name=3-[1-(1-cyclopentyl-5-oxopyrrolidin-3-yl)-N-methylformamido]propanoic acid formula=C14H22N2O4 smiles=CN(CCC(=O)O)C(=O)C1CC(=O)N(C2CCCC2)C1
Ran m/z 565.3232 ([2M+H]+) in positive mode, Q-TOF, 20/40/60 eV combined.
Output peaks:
98.0966; 117 / 155.0802; 32 / 186.0775; 125 / 197.0930; 25 / 283.1655; 999
